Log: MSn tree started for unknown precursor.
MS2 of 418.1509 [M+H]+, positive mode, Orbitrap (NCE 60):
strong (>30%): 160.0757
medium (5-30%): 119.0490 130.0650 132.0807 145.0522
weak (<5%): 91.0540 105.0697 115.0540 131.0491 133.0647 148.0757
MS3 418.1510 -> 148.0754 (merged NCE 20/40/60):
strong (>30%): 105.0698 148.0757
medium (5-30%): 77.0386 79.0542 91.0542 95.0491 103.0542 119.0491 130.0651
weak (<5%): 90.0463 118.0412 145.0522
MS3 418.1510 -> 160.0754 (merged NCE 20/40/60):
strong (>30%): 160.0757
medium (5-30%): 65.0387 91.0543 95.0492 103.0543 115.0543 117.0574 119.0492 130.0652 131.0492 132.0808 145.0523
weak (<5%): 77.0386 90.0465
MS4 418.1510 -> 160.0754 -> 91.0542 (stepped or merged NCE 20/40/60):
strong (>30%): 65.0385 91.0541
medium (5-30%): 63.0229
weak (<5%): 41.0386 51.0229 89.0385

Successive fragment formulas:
C22H20N5O4+ -(C13H10N4O3)-> C9H10NO+
C22H20N5O4+ -(C12H10N4O3)-> C10H10NO+ -(C3H3NO)-> C7H7+
{"formula": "C22H19N5O4", "smiles": "c12ccccc1C(=O)N(Cc1nc(-c3cccc(C4(C)NC(=O)NC4=O)c3)no1)CC2"}
